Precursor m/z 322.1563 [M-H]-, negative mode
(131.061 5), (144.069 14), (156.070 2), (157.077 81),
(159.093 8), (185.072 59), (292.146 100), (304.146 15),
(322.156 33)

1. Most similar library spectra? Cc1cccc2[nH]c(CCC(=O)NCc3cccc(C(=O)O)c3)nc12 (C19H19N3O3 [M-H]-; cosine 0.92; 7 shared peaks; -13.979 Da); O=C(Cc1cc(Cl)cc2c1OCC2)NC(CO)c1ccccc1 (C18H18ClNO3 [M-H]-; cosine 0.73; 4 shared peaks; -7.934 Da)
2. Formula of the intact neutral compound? C19H21N3O2
3. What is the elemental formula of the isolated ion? C19H20N3O2-
4. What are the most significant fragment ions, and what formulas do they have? 304.146 C19H18N3O-, 292.146 C18H18N3O-, 185.072 C11H9N2O-, 157.077 C10H9N2-, 144.069 C9H8N2-
5. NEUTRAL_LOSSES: H2O (water) to 304.146; CH2O (formaldehyde) to 292.146
6. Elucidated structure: Cc1cccc2[nH]c(CCC(=O)NC(CO)c3ccccc3)nc12
7. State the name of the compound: N-(2-hydroxy-1-phenylethyl)-3-(4-methyl-1H-1,3-benzodiazol-2-yl)propanamide
8. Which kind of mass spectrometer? Bruker timsTOF Pro 2
9. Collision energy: 20/40/60 eV combined
10. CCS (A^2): 199.8
